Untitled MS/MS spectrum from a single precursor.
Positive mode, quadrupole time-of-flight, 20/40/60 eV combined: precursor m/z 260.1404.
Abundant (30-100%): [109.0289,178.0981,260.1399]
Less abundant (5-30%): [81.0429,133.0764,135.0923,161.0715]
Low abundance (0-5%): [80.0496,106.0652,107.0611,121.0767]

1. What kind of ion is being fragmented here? [M+H]+
2. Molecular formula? C14H17N3O2
3. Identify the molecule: 1-(3-methylfuran-2-carbonyl)-3-(1H-pyrazol-5-yl)piperidine
4. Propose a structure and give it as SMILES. c1(C(=O)N2CCCC(c3ccn[nH]3)C2)occc1C
